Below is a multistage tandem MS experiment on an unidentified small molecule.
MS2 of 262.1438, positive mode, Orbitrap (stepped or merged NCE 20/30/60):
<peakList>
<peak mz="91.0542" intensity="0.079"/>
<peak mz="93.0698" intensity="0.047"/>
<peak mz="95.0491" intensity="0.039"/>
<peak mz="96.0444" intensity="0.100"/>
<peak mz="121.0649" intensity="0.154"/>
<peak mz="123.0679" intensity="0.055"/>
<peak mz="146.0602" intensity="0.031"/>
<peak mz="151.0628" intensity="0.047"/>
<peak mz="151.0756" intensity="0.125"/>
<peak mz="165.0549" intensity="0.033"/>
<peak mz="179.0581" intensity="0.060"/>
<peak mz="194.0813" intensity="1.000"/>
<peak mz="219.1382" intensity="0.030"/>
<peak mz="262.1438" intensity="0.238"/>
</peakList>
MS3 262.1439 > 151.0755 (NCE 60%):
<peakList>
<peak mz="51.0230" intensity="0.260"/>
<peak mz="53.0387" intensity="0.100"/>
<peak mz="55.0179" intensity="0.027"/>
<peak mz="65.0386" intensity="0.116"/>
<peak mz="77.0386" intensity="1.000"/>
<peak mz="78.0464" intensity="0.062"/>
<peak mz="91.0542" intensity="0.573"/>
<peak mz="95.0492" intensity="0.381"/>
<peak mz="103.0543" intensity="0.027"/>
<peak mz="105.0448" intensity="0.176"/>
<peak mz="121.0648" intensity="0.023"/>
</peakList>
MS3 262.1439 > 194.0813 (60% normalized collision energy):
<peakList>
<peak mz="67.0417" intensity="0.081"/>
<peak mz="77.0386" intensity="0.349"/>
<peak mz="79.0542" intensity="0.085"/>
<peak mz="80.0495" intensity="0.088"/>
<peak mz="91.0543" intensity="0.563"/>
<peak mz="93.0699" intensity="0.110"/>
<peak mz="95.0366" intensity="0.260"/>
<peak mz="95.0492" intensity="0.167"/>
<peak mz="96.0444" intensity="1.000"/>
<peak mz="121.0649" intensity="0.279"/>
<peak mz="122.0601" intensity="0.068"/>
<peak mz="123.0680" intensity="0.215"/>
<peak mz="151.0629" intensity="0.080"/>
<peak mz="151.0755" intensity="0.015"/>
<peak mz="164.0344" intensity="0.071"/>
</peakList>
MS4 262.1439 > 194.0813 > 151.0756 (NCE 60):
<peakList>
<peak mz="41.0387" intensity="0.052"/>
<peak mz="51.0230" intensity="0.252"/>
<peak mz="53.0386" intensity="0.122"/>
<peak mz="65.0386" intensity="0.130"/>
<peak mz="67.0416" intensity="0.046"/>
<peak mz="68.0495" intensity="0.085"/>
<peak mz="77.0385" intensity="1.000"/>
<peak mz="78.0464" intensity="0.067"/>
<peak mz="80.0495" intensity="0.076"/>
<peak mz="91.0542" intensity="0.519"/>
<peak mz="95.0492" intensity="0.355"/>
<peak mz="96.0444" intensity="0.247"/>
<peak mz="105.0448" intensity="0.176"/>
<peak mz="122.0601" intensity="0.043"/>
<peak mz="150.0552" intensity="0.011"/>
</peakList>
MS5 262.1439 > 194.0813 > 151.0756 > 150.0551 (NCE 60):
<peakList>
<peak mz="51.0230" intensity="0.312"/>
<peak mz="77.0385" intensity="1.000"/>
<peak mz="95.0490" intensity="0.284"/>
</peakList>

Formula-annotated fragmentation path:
C15H20NO3+ -(C6H9NO)-> C9H11O2+
C15H20NO3+ -(C5H8)-> C10H12NO3+ -(CHNO)-> C9H11O2+
Question: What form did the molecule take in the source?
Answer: [M+H]+
Question: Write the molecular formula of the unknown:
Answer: C15H19NO3
Question: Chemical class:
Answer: Organoheterocyclic compounds > Isoindoles and derivatives > Isoindolines
Question: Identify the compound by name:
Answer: Zinnimidine
Question: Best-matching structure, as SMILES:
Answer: COc1c(C)c(OCC=C(C)C)cc2c1CNC2=O
